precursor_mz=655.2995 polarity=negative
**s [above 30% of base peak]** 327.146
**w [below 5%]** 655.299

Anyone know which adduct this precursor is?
[2M-H]-
MolecularFormula:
C17H20N4O3
Sum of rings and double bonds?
10
Instrument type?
Bruker timsTOF Pro 2
Which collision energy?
20 eV
Collision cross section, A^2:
257.3
